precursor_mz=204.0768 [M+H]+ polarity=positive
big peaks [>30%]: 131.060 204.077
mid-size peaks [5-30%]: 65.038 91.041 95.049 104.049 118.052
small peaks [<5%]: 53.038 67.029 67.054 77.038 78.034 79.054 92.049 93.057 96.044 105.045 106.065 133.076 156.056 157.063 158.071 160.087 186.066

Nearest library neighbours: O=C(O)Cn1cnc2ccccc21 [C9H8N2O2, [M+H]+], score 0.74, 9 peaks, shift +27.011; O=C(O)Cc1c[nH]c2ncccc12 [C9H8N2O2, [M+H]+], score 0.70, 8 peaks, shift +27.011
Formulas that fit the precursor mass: C10H9N3O2 (+0.2 ppm), C7H13ClF3N (+3.3 ppm), C5H12F3N3S (-4.3 ppm); 4 CHNOPSFCl formulas within 5 ppm
Neutral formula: C10H9N3O2
Propose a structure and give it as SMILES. O=C(O)c1cc2nccc(C3CC3)n2n1
State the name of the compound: 7-cyclopropylpyrazolo[1,5-a]pyrimidine-2-carboxylic acid
Instrument: Orbitrap ID-X
CE: stepped or merged NCE 20/45/60
